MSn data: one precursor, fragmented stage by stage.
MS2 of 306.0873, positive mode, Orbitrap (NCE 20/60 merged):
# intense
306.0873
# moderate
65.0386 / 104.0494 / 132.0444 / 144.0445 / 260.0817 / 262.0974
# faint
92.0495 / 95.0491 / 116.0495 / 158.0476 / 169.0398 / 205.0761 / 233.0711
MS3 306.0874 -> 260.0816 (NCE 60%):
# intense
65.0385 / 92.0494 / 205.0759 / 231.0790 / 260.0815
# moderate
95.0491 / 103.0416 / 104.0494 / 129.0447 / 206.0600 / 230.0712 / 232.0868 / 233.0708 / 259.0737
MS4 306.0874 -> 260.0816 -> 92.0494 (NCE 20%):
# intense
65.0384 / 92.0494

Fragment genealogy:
C17H12N3O3+ -(CH2O2)-> C16H10N3O+ -(C10H4N2O)-> C6H6N+
1. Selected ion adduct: [M+H]+
2. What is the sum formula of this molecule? C17H11N3O3
3. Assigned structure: O=C(O)c1cccc(Nc2ncnc3c2oc2ccccc23)c1
